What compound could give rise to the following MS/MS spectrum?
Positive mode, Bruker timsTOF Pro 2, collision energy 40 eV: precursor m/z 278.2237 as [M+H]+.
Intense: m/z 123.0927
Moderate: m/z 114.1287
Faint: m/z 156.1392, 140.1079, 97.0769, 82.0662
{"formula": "C16H27N3O", "smiles": "O=C(CC(C)c1c(C)n[nH]c1C)N1CCCC(CC)C1", "name": "3-(3,5-dimethyl-1H-pyrazol-4-yl)-1-(3-ethylpiperidin-1-yl)butan-1-one"}
